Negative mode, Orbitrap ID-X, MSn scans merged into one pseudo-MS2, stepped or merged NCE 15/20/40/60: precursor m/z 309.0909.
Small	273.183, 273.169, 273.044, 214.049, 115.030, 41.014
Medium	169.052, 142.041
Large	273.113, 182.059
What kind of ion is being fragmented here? [M+Cl]-. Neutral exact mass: 274.1218. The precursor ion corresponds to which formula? C17H14ClN4-. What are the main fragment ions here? 273.113 C17H13N4-; 182.059 C10H6N4-; 169.052 C9H5N4-. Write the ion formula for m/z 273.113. C17H13N4-. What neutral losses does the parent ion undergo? ClH (hydrogen chloride) to 273.113. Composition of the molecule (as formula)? C17H14N4. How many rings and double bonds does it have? 13. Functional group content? nitrile, benzene ring, pyrimidine. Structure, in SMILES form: N#Cc1ccc2ncnc(NCCc3ccccc3)c2c1. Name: Senexin A.
